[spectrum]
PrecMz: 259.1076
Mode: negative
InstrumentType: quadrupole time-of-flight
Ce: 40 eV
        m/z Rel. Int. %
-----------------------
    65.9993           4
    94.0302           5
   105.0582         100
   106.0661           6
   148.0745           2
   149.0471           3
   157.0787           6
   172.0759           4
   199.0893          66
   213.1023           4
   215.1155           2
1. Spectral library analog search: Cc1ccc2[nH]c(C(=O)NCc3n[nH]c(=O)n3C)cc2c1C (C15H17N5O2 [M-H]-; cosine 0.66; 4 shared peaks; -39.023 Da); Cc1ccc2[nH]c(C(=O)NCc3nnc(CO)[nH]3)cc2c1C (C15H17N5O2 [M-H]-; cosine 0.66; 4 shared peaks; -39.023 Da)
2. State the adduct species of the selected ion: [M-H]-
3. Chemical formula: C14H16N2O3
4. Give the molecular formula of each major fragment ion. 213.1023 C13H13N2O-; 149.0471 C8H7NO2-; 106.0661 C7H8N-; 105.0582 C7H7N-; 94.0302 C5H4NO-
5. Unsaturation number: 8
6. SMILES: Cc1cc(C(=O)O)ccc1NCc1c(C)noc1C
